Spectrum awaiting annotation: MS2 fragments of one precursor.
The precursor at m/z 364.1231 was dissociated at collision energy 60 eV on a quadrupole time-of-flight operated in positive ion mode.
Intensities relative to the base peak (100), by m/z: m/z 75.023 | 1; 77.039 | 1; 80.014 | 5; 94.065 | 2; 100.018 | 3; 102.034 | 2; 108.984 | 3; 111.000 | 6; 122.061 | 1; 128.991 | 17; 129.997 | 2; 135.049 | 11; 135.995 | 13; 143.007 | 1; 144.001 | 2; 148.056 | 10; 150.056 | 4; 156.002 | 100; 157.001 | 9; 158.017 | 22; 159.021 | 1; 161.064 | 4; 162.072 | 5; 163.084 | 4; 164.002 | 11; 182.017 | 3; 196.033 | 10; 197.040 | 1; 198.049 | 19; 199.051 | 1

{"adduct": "[M+H]+", "neutral_mass": "363.1150", "formula": "C18H19ClFN3O2", "smiles": "n1oc(C(=O)NC2CCN(c3ccc(Cl)cc3F)C2)c2c1CCCC2", "name": "N-[1-(4-chloro-2-fluorophenyl)pyrrolidin-3-yl]-4,5,6,7-tetrahydro-2,1-benzoxazole-3-carboxamide"}
